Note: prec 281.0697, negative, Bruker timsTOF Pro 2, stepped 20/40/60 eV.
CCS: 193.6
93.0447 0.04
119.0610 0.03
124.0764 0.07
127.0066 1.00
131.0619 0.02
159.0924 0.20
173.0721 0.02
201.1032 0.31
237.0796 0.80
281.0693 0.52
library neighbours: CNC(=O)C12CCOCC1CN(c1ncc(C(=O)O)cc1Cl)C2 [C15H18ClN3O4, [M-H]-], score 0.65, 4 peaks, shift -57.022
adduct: [M-H]-
neutral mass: 282.0771
candidate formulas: C13H15ClN2O3 (-0.5 ppm), C10H18O7S (-1.2 ppm), C11H19FO3S2 (+3.6 ppm), C10H15FO8 (+6.7 ppm); 34 CHNOPSFCl formulas within 10 ppm
formula: C13H15ClN2O3
smiles: O=C(O)c1cnc(NC2CC(O)C23CCC3)c(Cl)c1
name: 5-chloro-6-({3-hydroxyspiro[3.3]heptan-1-yl}amino)pyridine-3-carboxylic acid
